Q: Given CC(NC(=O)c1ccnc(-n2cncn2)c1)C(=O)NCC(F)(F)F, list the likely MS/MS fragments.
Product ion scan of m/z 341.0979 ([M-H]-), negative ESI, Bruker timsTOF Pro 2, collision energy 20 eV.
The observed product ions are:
m/z:341.0978 relInt:100 ion:C13H12F3N6O2-
m/z:321.0916 relInt:94 ion:C13H11F2N6O2-
m/z:301.0860 relInt:36 ion:C13H10FN6O2-
m/z:281.0793 relInt:28 ion:C13H9N6O2-
m/z:195.0383 relInt:16 ion:C6H6F3N2O2-
m/z:214.0737 relInt:13 ion:C10H8N5O-
m/z:238.0731 relInt:12
m/z:188.0573 relInt:11 ion:C8H6N5O-
m/z:175.0322 relInt:10 ion:C6H5F2N2O2-
m/z:145.0515 relInt:6 ion:C7H5N4-
m/z:167.0428 relInt:3
m/z:242.0680 relInt:3 ion:C11H8N5O2-
m/z:129.0468 relInt:3 ion:C5H6FN2O-
m/z:216.0876 relInt:2 ion:C10H10N5O-
Ion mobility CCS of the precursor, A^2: 176.2
